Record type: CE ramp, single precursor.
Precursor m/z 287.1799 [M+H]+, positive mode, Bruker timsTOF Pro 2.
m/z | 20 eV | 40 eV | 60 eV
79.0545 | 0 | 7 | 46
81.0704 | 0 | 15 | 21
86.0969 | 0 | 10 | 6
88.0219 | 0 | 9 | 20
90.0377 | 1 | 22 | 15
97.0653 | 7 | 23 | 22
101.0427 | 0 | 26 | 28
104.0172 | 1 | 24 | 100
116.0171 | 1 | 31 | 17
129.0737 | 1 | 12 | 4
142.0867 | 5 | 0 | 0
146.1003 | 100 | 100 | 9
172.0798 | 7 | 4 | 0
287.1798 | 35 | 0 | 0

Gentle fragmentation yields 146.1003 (C7H16NS+) as the main ion, while stronger fragmentation makes 104.0172 (C3H6NOS+) the main ion.
{"formula": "C14H26N2O2S", "smiles": "C1CSC(C(C)C)CN1C(=O)NCCC1CCCO1"}
